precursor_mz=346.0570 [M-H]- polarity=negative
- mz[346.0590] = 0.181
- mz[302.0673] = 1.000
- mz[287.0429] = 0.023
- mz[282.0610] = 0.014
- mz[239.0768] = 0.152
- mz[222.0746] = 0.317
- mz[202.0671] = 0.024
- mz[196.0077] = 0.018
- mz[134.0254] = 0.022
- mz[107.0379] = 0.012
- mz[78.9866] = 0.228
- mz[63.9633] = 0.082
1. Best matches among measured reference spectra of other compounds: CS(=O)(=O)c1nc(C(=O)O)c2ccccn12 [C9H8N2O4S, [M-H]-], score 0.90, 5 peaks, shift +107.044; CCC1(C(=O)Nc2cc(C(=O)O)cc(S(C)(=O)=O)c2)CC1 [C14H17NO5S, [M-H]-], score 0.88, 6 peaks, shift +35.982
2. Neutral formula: C14H15F2NO5S
3. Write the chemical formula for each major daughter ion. 302.0673 C13H14F2NO3S-, 222.0746 C12H10F2NO-, 78.9866 CH3O2S-, 63.9633 O2S-
4. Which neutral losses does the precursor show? CO2 (carbon dioxide) to 302.0673
5. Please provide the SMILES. CS(=O)(=O)c1cc(NC(=O)CC2CC(F)(F)C2)cc(C(=O)O)c1
6. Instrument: Bruker timsTOF Pro 2
7. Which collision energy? 20/40/60 eV combined
8. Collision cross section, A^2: 184.0
